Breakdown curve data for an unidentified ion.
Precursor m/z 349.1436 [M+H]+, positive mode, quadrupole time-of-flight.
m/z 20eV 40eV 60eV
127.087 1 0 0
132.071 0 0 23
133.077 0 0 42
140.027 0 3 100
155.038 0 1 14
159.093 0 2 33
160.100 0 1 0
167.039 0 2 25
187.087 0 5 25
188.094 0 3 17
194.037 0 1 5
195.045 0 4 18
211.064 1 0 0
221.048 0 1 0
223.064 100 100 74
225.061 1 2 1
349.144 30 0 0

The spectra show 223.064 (C11H12ClN2O+) as the strongest signal at low energy, with 140.027 (C7H7ClN+) taking its place at high energy.
What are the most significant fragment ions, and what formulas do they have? 223.064 C11H12ClN2O+, 187.087 C11H11N2O+, 167.039 C8H8ClN2+, 159.093 C10H11N2+, 155.038 C7H8ClN2+, 140.027 C7H7ClN+, 133.077 C8H9N2+. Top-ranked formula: C17H21ClN4O2. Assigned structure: CC(C)(C)c1noc(CNc2cc(N3CCCC3=O)ccc2Cl)n1.
